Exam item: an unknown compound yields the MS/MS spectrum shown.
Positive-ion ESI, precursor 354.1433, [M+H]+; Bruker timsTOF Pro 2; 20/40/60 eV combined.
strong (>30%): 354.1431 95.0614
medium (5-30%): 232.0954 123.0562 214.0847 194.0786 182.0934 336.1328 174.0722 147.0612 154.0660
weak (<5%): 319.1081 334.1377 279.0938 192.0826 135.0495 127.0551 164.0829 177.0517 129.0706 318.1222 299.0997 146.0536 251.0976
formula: C17H18F3N3O2
groups: amide, alcohol, benzene ring, pyrrolidine, pyrazole, trifluoromethyl
smiles: c1cccc(C(F)(F)F)c1C1CC(O)CN1C(=O)Cc1cc(C)[nH]n1
